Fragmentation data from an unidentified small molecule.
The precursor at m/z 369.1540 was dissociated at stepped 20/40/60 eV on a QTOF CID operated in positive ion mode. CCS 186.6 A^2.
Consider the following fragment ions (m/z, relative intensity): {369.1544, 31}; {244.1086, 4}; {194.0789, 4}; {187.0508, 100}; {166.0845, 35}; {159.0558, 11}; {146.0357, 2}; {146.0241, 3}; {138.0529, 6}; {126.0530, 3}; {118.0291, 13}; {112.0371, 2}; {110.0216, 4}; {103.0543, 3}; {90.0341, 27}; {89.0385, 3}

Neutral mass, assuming [M+H]+: 369.1540 - 1.0073 = 368.1467 Da.
Of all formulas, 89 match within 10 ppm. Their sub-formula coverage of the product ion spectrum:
C10H19F3N10S +0.1 ppm, 100%
C12H17FN10O3 -0.5 ppm, 100%
C17H19F3N4O2 +1.9 ppm, 100%
C15H16N10O2 +2.6 ppm, 100%
Equally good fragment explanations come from C17H19F3N4O2 and C15H16N10O2. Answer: C17H19F3N4O2, with +1.9 ppm error and RDBE 9.
Fragment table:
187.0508 C10H7N2O2+, loss of C7H13F3N2
166.0845 C7H11F3N+, loss of C10H9N3O2
159.0558 C9H7N2O+, loss of C8H13F3N2O
118.0291 C7H4NO+, loss of C10H16F3N3O
90.0341 C6H4N+, loss of C11H16F3N3O2
Possible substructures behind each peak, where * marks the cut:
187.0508 *C(=O)c1ccc(-c2nnc(C)o2)cc1
166.0845 *CCCN(CC*)CC(F)(F)F
159.0558 *c1ccc(-c2nnc(C)o2)cc1
Compound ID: 1-[4-(5-methyl-1,3,4-oxadiazol-2-yl)benzoyl]-4-(2,2,2-trifluoroethyl)-1,4-diazepane; molecular formula C17H19F3N4O2; SMILES Cc1nnc(-c2ccc(C(=O)N3CCCN(CC(F)(F)F)CC3)cc2)o1
